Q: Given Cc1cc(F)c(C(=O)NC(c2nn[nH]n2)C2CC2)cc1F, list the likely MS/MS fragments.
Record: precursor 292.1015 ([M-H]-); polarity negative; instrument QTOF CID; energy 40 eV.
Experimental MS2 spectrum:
107.030:100 127.033:72 149.051:23 201.046:11 148.042:6 176.050:6 175.032:6 201.082:6 217.078:5 93.046:4 161.049:4
Collision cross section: 170.2
